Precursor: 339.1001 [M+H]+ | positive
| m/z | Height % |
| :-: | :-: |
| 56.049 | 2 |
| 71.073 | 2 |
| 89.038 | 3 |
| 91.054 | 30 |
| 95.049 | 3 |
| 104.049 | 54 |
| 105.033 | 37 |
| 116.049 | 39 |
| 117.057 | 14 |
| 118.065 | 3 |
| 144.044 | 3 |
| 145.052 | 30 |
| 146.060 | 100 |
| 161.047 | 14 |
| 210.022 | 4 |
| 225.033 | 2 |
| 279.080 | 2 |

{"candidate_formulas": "C13H20FO7P (-0.7 ppm), C15H18N2O5S (-2.4 ppm), C12H20Cl2F4N2 (-3.4 ppm), C11H11F5N6O (+4.1 ppm); 48 CHNOPSFCl formulas within 5 ppm", "formula": "C15H18N2O5S", "fragments": "210.022 C9H8NO3S+; 146.060 C9H8NO+; 145.052 C9H7NO+; 144.044 C9H6NO+; 117.057 C8H7N+; 116.049 C8H6N+; 95.049 C6H7O+", "smiles": "COC(=O)C(NS(=O)(=O)c1cnc(-c2ccccc2)o1)C(C)C", "instrument": "Orbitrap ID-X", "collision_energy": "60% (normalized)"}
